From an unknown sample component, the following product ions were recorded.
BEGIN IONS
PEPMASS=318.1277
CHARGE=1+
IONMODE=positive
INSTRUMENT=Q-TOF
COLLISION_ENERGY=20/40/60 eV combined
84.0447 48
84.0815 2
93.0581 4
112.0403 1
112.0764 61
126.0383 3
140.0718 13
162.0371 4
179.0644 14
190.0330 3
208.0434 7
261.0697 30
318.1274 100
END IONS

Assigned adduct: [M+H]+. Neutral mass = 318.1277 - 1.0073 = 317.1204 Da.
Mass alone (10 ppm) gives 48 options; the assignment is C16H19N3O2S, error +2.0 ppm, RDBE 9.
Explaining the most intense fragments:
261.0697 C13H13N2O2S+, loss of C3H7N
179.0644 C9H11N2S+, loss of C7H9NO2
140.0718 C7H10NO2+, loss of C9H10N2S
112.0764 C6H10NO+, loss of C10H10N2OS
84.0447 C4H6NO+, loss of C12H14N2OS
Fragment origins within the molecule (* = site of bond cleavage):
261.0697 *Sc1ccccc1NC(=O)C1CC(=O)N(CC)C1
179.0644 *Nc1ccccc1SCCC#N
140.0718 *C(=O)C1CC(=O)N(CC)C1
112.0764 *C1CC(=O)N(CC)C1
Verdict: CCN1CC(C(=O)Nc2ccccc2SCCC#N)CC1=O (formula C16H19N3O2S).
